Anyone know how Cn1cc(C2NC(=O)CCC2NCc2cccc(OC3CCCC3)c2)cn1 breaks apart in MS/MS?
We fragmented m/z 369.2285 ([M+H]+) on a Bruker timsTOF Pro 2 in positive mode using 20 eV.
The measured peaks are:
mz 95.0605 abund 7 / mz 107.0496 abund 15 / mz 175.1121 abund 100 / mz 178.0973 abund 5 / mz 194.1166 abund 6 / mz 201.1020 abund 3 / mz 202.0864 abund 7 / mz 225.1022 abund 3 / mz 256.1363 abund 2 / mz 267.1131 abund 3 / mz 270.1489 abund 14 / mz 284.1396 abund 41 / mz 287.1757 abund 10 / mz 352.2024 abund 99 / mz 369.2291 abund 57.
